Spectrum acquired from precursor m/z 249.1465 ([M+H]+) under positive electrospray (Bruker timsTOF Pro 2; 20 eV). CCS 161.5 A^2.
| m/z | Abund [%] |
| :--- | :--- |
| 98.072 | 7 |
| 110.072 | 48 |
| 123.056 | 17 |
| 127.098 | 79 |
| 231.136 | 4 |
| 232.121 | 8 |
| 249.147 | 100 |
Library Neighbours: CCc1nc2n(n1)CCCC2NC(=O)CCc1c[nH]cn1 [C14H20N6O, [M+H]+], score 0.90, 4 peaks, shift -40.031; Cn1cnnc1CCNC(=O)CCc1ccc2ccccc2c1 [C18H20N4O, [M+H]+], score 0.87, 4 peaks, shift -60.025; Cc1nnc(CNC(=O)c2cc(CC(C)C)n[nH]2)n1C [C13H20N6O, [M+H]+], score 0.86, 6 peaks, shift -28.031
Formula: C11H16N6O
Precursor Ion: C11H17N6O+
Fragments: 232.121 C11H14N5O+, 127.098 C5H11N4+, 123.056 C6H7N2O+, 110.072 C5H8N3+, 98.072 C4H8N3+
Smiles: CCc1cc(C(=O)NCc2nnc(C)n2C)[nH]n1
Name: N-[(4,5-dimethyl-4H-1,2,4-triazol-3-yl)methyl]-3-ethyl-1H-pyrazole-5-carboxamide
